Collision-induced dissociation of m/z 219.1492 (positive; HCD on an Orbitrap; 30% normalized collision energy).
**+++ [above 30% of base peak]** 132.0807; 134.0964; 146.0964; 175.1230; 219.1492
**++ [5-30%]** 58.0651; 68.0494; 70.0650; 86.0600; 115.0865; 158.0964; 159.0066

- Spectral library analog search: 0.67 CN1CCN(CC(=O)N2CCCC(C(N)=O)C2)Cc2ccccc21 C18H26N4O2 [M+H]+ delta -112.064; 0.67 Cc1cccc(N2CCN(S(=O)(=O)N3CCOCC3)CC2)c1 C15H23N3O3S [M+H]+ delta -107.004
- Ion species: [M+H]+
- Formula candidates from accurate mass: C13H18N2O (0.0 ppm)
- Empirical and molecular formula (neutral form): C13H18N2O
- Key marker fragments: 70.0650 = pyrrolinium (proline/pyrrolidine immonium)
- Structure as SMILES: OC1CNCC1N1CCc2ccccc2C1
